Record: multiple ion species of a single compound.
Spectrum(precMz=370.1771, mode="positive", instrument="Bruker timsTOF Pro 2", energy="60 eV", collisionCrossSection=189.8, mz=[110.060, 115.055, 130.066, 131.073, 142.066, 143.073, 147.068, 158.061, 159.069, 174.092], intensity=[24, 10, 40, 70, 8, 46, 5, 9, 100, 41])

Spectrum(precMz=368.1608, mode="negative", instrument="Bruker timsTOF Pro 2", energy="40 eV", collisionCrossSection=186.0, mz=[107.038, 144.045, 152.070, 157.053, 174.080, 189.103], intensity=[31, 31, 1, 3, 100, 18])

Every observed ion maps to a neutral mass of 369.1698 from 370.1771 as [M+H]+; 369.1681 from 368.1608 as [M-H]-.
{"formula": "C20H23N3O4", "fragments": "from the [M+H]+ precursor, 174.092 C11H12NO+; 159.069 C10H9NO+; 143.073 C10H9N+; 131.073 C9H9N+; 130.066 C9H8N+", "smiles": "COCOc1ccc(NC(=O)NCCc2c[nH]c3ccc(OC)cc23)cc1"}
